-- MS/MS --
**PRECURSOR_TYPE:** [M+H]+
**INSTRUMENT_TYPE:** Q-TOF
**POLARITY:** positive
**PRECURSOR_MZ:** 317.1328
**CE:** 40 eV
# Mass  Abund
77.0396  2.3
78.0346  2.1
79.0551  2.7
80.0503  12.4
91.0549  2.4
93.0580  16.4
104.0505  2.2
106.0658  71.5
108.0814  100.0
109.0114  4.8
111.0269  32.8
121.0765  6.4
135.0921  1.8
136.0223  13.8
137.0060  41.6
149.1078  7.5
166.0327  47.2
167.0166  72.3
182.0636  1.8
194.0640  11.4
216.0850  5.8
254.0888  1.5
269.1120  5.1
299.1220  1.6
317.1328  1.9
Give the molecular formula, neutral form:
C17H20N2O2S
Can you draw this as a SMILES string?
CCN(C(=O)c1cc2c(s1)CCOC2)C(C)c1cccnc1
